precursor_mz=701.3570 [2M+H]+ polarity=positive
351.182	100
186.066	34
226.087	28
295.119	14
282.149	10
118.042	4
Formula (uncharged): C20H22N4O2. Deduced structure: c1(C(C)(C)C)ccc(O)c(NC(=O)c2cccc(Cn3cncn3)c2)c1. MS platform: Bruker timsTOF Pro 2. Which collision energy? stepped 20/40/60 eV. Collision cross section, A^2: 264.6.
